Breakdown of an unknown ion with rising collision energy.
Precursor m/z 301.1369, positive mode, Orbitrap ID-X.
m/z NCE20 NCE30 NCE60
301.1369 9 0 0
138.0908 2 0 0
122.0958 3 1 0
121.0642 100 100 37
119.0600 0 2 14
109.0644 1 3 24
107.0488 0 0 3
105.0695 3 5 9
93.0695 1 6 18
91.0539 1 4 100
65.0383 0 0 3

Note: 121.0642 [C8H9O+] is the top peak at low CE, replaced by 91.0539 [C7H7+] once the energy is high.
{"adduct": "[M+H]+", "formula": "C17H20N2OS", "smiles": "COc1ccccc1CNC(=S)NCCc1ccccc1"}
